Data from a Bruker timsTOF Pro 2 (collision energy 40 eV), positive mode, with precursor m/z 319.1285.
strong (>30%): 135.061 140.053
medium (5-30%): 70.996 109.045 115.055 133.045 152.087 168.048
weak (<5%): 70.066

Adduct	[M+H]+
Precursor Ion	C17H20FN2OS+
Diagnostic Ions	109.045 = fluorobenzyl
Formula	C17H19FN2OS
Rdbe	9
Groups	amide, benzene ring, thiazole, aryl fluoride
Smiles	CC(C)c1nc(CC(=O)NC2CC2c2ccc(F)cc2)cs1
